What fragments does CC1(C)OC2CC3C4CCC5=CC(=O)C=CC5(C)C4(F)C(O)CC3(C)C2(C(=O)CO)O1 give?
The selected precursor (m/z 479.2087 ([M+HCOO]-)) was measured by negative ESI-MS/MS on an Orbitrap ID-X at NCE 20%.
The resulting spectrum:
strong (>30%): 44.9977
medium (5-30%): 337.1432 375.1597 413.1953 479.2067
weak (<5%): 357.1493
